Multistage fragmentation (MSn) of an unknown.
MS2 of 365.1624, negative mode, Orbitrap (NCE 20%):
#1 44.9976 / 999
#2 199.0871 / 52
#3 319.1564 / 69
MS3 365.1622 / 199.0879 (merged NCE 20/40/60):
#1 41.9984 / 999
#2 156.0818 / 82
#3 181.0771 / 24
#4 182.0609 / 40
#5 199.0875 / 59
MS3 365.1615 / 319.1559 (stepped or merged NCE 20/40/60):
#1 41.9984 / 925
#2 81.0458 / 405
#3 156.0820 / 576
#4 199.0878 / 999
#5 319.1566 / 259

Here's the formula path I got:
C20H21N4O3-, minus C8H10N2O2 gives C12H11N2O-
C20H21N4O3-, minus CH2O2 gives C19H19N4O-
Precursor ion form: [M+HCOO]-
Which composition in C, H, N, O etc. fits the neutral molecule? C19H20N4O
Identify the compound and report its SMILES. O=C(NCc1cccc2ccccc12)NC1CCn2nccc2C1
